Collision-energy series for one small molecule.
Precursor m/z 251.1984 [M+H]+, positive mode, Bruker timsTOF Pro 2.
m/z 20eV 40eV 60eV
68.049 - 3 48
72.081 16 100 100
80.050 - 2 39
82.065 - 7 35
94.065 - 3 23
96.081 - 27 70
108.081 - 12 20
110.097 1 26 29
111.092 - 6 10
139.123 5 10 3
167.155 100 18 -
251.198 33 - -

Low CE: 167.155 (C10H19N2+) most intense. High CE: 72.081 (C4H10N+) most intense.
Q: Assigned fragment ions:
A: 167.155 C10H19N2+, 139.123 C8H15N2+, 110.097 C7H12N+, 108.081 C7H10N+, 96.081 C6H10N+, 94.065 C6H8N+, 82.065 C5H8N+, 80.050 C5H6N+
Q: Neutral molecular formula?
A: C12H22N6
Q: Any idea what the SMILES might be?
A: CC(c1nnnn1C)N1C2CCC1CN(C)CC2
